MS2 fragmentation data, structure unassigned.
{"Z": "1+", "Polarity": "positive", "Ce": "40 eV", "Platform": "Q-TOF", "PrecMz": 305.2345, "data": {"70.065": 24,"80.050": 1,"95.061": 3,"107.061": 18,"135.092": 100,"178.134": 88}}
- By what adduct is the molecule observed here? [M+H]+
- Neutral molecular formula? C17H28N4O
- What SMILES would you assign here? Cc1n[nH]cc1C1CCN(CC(=O)N2CCCCC2C)CC1
- Compound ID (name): 2-[4-(3-methyl-1H-pyrazol-4-yl)piperidin-1-yl]-1-(2-methylpiperidin-1-yl)ethan-1-one
